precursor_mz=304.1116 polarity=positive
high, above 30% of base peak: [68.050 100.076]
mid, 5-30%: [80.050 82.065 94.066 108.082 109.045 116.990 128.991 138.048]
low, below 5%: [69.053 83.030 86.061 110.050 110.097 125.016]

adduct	[M+H]+
formula	C14H19ClFNO3
diagnostic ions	109.045 = fluorobenzyl
smiles	O(C)C1CC(CO)N(CCOc2ccc(F)cc2Cl)C1
instrument	Bruker timsTOF Pro 2
collision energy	60 eV
ccs	165.2
